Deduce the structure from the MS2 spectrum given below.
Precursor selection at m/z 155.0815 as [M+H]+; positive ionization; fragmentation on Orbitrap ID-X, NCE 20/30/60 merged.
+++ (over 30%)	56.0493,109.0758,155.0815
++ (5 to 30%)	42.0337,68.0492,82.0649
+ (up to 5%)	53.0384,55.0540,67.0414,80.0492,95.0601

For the [M+H]+ case the neutral comes to 155.0815 - 1.0073 = 154.0742 Da.
Within 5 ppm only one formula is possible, C7H10N2O2, with an error of 0.0 ppm and RDBE 4.
Fragment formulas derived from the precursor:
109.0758 C6H9N2+, loss of formic acid (or H2O + CO) (CH2O2)
95.0601 C5H7N2+, loss of acetic acid (C2H4O2)
Q: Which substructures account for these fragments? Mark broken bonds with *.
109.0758 *Cc1cnn(C)c1C
95.0601 *c1cnn(C)c1C
Formula C7H10N2O2 - structure Cc1c(CC(=O)O)cnn1C.
